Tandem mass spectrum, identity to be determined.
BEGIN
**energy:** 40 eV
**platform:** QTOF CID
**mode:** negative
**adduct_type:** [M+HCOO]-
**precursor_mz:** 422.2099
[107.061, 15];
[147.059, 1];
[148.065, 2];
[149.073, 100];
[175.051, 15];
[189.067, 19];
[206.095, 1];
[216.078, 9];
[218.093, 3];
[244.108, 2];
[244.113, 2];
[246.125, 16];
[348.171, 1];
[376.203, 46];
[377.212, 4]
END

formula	C23H27N3O2
smiles	CC(=O)Nc1cccc(NC(=O)CN(C2CC2)C2CCCc3ccccc32)c1
